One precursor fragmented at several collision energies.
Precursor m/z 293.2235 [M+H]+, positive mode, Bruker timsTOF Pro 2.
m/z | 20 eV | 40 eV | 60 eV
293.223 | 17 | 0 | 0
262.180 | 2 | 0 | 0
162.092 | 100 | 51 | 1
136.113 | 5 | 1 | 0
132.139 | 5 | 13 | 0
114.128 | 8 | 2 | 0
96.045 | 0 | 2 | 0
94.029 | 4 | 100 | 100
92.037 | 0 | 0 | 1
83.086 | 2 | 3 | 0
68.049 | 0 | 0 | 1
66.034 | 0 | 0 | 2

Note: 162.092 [C10H12NO+] is the top peak at low CE, replaced by 94.029 [C5H4NO+] once the energy is high.
- Peak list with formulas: 162.092 C10H12NO+; 132.139 C7H18NO+; 94.029 C5H4NO+
- Provide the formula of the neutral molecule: C17H28N2O2
- Output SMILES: CC(C)CC(CO)N(C)C(=O)c1cccn1C1CCCC1
